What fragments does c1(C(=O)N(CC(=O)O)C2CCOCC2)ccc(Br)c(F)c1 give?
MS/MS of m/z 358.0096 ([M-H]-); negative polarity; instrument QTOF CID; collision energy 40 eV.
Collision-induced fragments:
78.919; 1000 [Br-]
129.022; 30
152.934; 24 [C6H2Br-]
172.941; 553 [C6H3BrF-]
184.077; 36
214.087; 213 [C13H12NO2-]
229.961; 68
234.093; 195 [C13H13FNO2-]
Ion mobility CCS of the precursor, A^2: 174.8
